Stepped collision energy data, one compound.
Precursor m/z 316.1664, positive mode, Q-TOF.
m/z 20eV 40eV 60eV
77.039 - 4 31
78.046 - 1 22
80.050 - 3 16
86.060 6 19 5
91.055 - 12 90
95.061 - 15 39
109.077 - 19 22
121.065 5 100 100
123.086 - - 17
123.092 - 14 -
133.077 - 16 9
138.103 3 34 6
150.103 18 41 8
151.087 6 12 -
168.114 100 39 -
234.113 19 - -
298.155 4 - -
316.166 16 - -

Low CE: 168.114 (C8H14N3O+) most intense. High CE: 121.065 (C8H9O+) most intense.
- Which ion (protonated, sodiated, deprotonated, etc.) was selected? [M+H]+
- Interpreted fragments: 234.113 C13H16NO3+, 168.114 C8H14N3O+, 151.087 C8H11N2O+, 150.103 C8H12N3+, 138.103 C7H12N3+, 133.077 C8H9N2+, 123.092 C7H11N2+, 121.065 C8H9O+
- Molecular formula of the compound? C17H21N3O3
- Best-matching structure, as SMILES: COc1cccc(CC(=O)NC2CCOC2c2cnn(C)c2)c1
